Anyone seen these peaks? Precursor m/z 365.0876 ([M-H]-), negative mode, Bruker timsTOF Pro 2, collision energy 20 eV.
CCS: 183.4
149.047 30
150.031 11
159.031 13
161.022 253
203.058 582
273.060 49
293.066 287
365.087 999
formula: C16H13F3N4O3
fragments: 203.058 C9H7N4O2-; 161.022 C7H4F3O-
groups: amide; benzene ring; furan; trifluoromethyl
smiles: CC(Oc1ccccc1C(F)(F)F)C(=O)Nc1nnc(-c2ccoc2)[nH]1
